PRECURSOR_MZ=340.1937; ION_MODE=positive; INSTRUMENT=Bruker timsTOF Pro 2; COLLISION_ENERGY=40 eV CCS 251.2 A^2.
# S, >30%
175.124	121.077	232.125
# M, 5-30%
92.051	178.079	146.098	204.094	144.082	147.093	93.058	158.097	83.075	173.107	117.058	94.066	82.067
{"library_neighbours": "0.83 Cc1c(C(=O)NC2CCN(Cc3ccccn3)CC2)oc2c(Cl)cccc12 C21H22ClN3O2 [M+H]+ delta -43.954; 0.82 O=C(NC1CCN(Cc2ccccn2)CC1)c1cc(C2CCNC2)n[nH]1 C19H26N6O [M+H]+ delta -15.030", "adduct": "[M+H]+", "formula": "C19H22FN5", "fragments": "232.125 C13H15FN3+, 175.124 C11H15N2+, 121.077 C7H9N2+", "smiles": "Cn1c(NC2CCN(Cc3ccccn3)CC2)nc2c(F)cccc21"}
